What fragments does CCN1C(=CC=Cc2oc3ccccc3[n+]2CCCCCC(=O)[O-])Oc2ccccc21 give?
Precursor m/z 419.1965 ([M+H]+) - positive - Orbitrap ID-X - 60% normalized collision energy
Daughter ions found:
- HIGH [above 30% of base peak]: 170.060 [C11H8NO+] 172.076 [C11H10NO+] 197.084 [C13H11NO+] 275.082 [C17H11N2O2+] 276.090 [C17H12N2O2+]
- MID [5-30%]: 157.052 [C10H7NO+] 158.060 [C10H8NO+] 196.076 [C13H10NO+]
